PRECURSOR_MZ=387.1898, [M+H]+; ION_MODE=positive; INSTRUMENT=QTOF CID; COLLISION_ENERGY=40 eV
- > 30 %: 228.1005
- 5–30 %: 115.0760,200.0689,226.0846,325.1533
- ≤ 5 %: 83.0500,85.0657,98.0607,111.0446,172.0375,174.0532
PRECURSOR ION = C19H26F3N2O3+
FORMULA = C19H25F3N2O3
SMILES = COC1(C(=O)NC2CCN(c3cccc(C(F)(F)F)c3)CC2)CCOCC1
NAME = 4-methoxy-N-{1-[3-(trifluoromethyl)phenyl]piperidin-4-yl}oxane-4-carboxamide
